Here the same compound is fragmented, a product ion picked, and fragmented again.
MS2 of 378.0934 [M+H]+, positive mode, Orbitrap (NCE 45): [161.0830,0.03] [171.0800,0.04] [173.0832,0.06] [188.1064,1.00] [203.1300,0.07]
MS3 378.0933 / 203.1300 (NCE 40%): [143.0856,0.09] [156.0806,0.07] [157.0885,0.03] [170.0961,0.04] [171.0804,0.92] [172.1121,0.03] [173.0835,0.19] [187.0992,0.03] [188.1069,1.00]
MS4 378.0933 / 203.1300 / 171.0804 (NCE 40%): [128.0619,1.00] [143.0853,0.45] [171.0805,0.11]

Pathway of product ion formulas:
C19H21ClNO3S+, minus C6H4ClO2S gives C13H17NO+, minus CH6N gives C12H11O+
Best-fit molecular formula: C19H20ClNO3S. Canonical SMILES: CC1=CC(C)(C)N(S(=O)(=O)c2ccc(Cl)cc2)c2c(OC)cccc21.
